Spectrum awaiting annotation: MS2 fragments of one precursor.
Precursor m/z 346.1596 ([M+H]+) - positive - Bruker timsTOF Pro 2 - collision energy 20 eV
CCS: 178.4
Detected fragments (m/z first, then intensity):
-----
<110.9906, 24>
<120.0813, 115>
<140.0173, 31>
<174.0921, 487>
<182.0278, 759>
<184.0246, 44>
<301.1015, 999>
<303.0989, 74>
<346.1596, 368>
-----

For [M+H]+ the neutral molecule weighs 346.1596 - 1.0073 = 345.1523.
Entry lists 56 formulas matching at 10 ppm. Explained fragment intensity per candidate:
C11H23N9S2 +1.6 ppm, 74%
C10H25ClFN7OS +2.7 ppm, 90%
C18H23N3O2S +3.6 ppm, 95%
C10H19N9O5 +4.1 ppm, 76%
best_formula=C18H23N3O2S ppm_error=+3.6 rdbe=9
Peak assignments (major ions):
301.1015 C16H17N2O2S+, loss of dimethylamine or ethylamine (C2H7N)
182.0278 C8H8NO2S+, loss of C10H16N2
174.0921 C11H12NO+, loss of C7H12N2OS
140.0173 C6H6NOS+, loss of C12H18N2O
120.0813 C8H10N+, loss of C10H14N2O2S
These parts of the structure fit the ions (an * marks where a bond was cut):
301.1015 *C(CNC(=O)CCNC(=O)c1ccsc1)c1ccccc1
182.0278 *C(=O)CCNC(=O)c1ccsc1
174.0921 *CCC(=O)NCC(*)c1ccccc1
140.0173 *CNC(=O)c1ccsc1
Taken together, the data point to N-[2-(dimethylamino)-2-phenylethyl]-3-[(thiophen-3-yl)formamido]propanamide (C18H23N3O2S; CN(C)C(CNC(=O)CCNC(=O)c1ccsc1)c1ccccc1).
